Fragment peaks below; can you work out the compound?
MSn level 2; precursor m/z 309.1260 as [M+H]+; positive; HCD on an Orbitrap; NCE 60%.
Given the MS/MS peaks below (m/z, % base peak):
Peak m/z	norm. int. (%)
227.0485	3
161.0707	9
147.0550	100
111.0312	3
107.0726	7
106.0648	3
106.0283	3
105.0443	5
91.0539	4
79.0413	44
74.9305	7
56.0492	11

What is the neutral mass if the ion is [M+H]+? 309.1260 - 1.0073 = 308.1187 Da.
Mass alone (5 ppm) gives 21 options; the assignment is C15H20N2O3S, error -2.4 ppm, RDBE 7.
Main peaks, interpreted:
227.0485 C9H11N2O3S+, loss of C6H10
161.0707 C9H9N2O+, loss of C6H12O2S
147.0550 C8H7N2O+, loss of C7H14O2S
106.0283 C6H4NO+, loss of C9H17NO2S
105.0443 C6H5N2+, loss of C9H16O3S
79.0413 C5H5N+, loss of C10H16NO3S
56.0492 C3H6N+, loss of C12H15NO3S
Fragment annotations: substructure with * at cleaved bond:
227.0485 *S(=O)(=O)C1CN(C(=O)c2cccnc2)C1
161.0707 *C1CN(C(=O)c2cccnc2)C1
147.0550 *CN(C*)C(=O)c1cccnc1
106.0283 *C(=O)c1cccnc1
Structure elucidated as O=C(c1cccnc1)N1CC(S(=O)(=O)C2CCCCC2)C1; its formula is C15H20N2O3S.
